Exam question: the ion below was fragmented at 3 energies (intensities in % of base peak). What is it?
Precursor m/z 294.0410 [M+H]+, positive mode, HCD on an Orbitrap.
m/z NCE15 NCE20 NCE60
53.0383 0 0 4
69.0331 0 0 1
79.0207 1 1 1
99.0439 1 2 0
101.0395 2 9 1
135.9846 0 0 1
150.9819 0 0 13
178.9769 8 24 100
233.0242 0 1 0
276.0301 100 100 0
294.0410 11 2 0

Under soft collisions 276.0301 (C11H9F3NO2S+) leads; under hard collisions 178.9769 (C6H2F3OS+) leads.
1. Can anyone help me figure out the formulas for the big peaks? 276.0301 C11H9F3NO2S+; 178.9769 C6H2F3OS+; 150.9819 C5H2F3S+
2. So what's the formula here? C11H10F3NO3S
3. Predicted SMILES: O=C(NCC1(C(=O)O)CC1)c1cscc1C(F)(F)F
